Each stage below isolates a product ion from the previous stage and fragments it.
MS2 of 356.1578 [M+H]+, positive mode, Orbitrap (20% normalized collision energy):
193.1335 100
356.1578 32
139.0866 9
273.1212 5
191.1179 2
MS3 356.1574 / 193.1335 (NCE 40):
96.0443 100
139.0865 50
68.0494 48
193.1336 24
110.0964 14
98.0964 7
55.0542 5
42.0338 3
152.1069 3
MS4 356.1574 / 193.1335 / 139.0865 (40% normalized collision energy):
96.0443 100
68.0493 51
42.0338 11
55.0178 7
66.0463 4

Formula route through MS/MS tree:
C17H21F3N3O2+, minus C6H4F3NO gives C11H17N2O+, minus C4H6 gives C7H11N2O+
formula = C17H20F3N3O2
smiles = Cc1cc(CN2CCCC(COc3ncccc3C(F)(F)F)C2)on1
